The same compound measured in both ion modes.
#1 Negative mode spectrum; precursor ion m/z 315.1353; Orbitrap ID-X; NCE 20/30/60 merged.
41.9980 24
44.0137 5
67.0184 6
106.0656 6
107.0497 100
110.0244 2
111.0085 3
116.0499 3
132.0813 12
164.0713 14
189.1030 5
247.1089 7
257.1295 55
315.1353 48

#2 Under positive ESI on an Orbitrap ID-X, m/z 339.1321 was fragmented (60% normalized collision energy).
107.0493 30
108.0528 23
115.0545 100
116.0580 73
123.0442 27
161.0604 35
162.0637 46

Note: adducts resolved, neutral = 316.1426 from 315.1353 as [M-H]-, 316.1429 from 339.1321 as [M+Na]+.
Formula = C17H20N2O4
Fragments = from the [M+Na]+ precursor, 161.0604 C10H9O2+; 123.0442 C7H7O2+; 107.0493 C7H7O+
Smiles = Cc1ccccc1OCC(=O)NCCCNC(=O)c1ccco1
